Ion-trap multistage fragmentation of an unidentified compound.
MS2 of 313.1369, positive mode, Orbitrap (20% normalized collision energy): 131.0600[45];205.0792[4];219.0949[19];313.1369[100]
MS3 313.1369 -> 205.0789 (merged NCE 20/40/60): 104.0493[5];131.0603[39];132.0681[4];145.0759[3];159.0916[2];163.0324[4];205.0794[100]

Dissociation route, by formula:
C18H21N2OS+ -(C7H8O)-> C11H13N2S+
1. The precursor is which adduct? [M+H]+
2. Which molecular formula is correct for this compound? C18H20N2OS
3. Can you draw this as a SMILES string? Cc1cccc(OCCCSCc2nc3ccccc3[nH]2)c1
